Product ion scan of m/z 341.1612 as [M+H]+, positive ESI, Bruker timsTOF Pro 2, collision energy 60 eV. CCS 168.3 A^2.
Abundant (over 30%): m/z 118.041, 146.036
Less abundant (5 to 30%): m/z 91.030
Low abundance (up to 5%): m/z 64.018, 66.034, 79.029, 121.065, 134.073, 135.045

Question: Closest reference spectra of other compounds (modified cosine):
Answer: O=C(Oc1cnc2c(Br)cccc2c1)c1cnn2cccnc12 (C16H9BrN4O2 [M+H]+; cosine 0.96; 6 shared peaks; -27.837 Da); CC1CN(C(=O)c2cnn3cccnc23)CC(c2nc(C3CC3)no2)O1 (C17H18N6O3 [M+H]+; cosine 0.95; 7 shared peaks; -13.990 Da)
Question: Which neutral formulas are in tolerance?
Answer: C9H22FN8O3P (+0.8 ppm), C18H20N4O3 (+1.1 ppm), C15H26F2O4S (+5.7 ppm), C10H21FN6O6 (+9.6 ppm); 51 CHNOPSFCl formulas within 10 ppm
Question: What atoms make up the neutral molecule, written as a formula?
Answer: C18H20N4O3
Question: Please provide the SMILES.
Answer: O(C)c1cc(CCN(C)C(=O)c2cnn3cccnc23)ccc1OC
